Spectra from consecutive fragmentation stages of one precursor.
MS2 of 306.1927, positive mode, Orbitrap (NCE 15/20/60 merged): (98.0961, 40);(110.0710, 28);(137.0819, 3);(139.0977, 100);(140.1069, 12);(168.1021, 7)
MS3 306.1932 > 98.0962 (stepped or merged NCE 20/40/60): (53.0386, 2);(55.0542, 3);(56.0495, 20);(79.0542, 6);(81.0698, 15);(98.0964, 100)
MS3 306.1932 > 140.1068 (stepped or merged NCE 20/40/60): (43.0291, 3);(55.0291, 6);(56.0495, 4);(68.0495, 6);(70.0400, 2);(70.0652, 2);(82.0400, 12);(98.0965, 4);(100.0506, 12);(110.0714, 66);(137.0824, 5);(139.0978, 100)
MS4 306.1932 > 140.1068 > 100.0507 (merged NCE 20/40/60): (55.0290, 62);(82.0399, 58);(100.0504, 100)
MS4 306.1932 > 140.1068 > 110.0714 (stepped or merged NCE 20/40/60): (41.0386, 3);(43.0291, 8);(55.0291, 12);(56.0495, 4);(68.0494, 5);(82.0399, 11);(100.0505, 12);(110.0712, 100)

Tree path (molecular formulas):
C15H24N5O2+ -(C9H12N4O2)-> C6H12N+
C15H24N5O2+ -(C7H10N4O)-> C8H14NO+
1. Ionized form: [M+H]+
2. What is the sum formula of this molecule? C15H23N5O2
3. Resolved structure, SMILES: CC(=O)NC1(C(=O)N2CCC(c3ncn[nH]3)C2)CCCCC1
